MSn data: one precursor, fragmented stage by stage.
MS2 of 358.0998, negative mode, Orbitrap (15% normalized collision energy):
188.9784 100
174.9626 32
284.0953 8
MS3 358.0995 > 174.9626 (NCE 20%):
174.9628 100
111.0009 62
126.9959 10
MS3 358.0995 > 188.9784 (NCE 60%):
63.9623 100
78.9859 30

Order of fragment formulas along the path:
C15H21ClN3O3S- -(C9H17N3O)-> C6H4ClO2S-
C15H21ClN3O3S- -(C8H15N3O)-> C7H6ClO2S-
Question: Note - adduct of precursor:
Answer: [M-H]-
Question: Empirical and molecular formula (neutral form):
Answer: C15H22ClN3O3S
Question: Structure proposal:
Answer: CCN1CCN(C(=O)NCCS(=O)(=O)c2ccc(Cl)cc2)CC1
